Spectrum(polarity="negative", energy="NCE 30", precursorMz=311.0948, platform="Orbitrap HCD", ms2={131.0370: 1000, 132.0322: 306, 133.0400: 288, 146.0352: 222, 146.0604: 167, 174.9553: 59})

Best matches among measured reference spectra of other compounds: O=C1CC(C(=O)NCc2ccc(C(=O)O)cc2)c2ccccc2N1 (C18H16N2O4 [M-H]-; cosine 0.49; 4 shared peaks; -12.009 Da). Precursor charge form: [M-H]-. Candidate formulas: C16H13FN4O2 (-0.6 ppm), C16H21FOS2 (+0.9 ppm), C8H17FN6O4S (+1.5 ppm), C13H14F2N4O3 (-4.2 ppm), C9H10F2N10O (+4.4 ppm); 27 CHNOPSFCl formulas within 5 ppm. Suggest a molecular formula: C16H13FN4O2. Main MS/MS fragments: 146.0604 C9H8NO-, 146.0352 C7H4N3O-. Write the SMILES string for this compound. c1ccc2nnn(C(C)C(=O)Nc3ccc(F)cc3)c(=O)c2c1.
